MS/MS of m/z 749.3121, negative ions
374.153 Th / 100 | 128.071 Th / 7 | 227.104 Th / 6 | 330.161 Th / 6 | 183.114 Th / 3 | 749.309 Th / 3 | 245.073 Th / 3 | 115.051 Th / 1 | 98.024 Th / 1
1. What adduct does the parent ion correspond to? [2M-H]-
2. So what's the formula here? C19H22FN3O4
3. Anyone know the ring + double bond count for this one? 10
4. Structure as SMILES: N1(C(=O)C(Cc2c[nH]c3cc(F)ccc23)NC(C)=O)CCCC(C(=O)O)C1
5. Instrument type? Bruker timsTOF Pro 2
6. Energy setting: 20/40/60 eV combined
7. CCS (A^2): 268.4
